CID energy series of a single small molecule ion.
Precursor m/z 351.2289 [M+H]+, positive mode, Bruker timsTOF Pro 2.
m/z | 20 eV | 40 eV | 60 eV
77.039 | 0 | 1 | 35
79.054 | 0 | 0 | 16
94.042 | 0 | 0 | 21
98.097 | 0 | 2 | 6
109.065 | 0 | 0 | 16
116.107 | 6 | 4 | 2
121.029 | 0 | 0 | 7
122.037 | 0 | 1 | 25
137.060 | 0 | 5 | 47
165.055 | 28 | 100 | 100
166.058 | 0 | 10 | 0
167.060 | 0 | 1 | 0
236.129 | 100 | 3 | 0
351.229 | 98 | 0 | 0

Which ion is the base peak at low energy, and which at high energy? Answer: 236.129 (C13H18NO3+) and 165.055 (C9H9O3+), respectively.
Q: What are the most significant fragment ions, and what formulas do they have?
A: 236.129 C13H18NO3+, 165.055 C9H9O3+, 137.060 C8H9O2+, 122.037 C7H6O2+, 109.065 C7H9O+, 94.042 C6H6O+, 79.054 C6H7+, 77.039 C6H5+
Q: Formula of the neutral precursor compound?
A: C19H30N2O4
Q: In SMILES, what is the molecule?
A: COc1ccc(C(=O)NCC(C)(C)N2CC(C)OC(C)C2)cc1OC
Q: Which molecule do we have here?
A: N-[2-(2,6-dimethylmorpholin-4-yl)-2-methylpropyl]-3,4-dimethoxybenzamide
